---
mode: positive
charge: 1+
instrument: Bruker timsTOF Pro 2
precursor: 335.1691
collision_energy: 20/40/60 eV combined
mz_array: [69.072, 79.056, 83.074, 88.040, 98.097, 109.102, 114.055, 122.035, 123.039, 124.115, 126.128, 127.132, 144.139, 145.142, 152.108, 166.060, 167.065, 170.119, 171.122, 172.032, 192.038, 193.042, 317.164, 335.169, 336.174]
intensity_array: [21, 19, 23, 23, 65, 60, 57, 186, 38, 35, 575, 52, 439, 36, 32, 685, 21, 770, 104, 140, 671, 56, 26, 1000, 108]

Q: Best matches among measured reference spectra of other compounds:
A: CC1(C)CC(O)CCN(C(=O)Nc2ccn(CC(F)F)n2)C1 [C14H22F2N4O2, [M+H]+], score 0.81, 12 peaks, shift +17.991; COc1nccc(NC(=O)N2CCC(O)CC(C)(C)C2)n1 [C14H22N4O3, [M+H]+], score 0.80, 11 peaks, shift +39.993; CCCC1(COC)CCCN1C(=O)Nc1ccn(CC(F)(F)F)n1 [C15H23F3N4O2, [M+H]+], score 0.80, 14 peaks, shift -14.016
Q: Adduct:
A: [M+H]+
Q: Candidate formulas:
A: C14H21F3N4O2 (+0.5 ppm), C16H30O3S2 (-5.4 ppm), C12H20F6N4 (+7.8 ppm); 36 CHNOPSFCl formulas within 10 ppm
Q: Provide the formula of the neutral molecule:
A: C14H21F3N4O2
Q: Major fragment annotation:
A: 192.038 C6H5F3N3O+; 172.032 C6H4F2N3O+; 170.119 C9H16NO2+; 166.060 C5H7F3N3+; 144.139 C8H18NO+; 126.128 C8H16N+; 122.035 C5H4N3O+; 98.097 C6H12N+
Q: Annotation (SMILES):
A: CCC1(CO)CCCN(C(=O)Nc2ccn(CC(F)(F)F)n2)C1
